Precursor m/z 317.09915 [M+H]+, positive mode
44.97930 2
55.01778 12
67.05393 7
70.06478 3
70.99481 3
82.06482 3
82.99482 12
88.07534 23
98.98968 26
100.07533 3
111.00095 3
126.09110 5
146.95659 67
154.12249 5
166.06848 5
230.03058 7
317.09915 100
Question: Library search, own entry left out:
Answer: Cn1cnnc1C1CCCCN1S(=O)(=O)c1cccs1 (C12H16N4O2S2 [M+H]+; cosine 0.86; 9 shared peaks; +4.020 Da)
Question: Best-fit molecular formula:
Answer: C13H20N2O3S2
Question: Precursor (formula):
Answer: C13H21N2O3S2+
Question: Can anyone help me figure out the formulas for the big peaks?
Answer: 230.03058 C9H12NO2S2+, 154.12249 C9H16NO+, 146.95659 C4H3O2S2+, 126.09110 C7H12NO+, 88.07534 C4H10NO+, 82.99482 C4H3S+, 67.05393 C5H7+, 55.01778 C3H3O+
Question: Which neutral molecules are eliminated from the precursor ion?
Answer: C4H9NO (morpholine) to 230.03058
Question: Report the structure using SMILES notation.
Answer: O=S(=O)(NCC1(N2CCOCC2)CCC1)c1cccs1
Question: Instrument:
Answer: Orbitrap ID-X, MSn scans merged into one pseudo-MS2
Question: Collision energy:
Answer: stepped or merged NCE 20/40/45/60
